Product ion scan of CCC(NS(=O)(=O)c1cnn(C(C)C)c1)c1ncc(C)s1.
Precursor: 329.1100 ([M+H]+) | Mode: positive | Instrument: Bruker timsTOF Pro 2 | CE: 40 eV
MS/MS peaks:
73.011 = 10
112.022 = 16
140.053 = 100
178.997 = 4
CCS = 176.7
